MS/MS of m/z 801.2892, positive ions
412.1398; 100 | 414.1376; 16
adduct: [2M+Na]+
formula: C20H24ClN3O3
fragments: 412.1398 C20H24ClN3NaO3+
rdbe: 10
instrument: Bruker timsTOF Pro 2
collision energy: 40 eV
ccs: 271.5
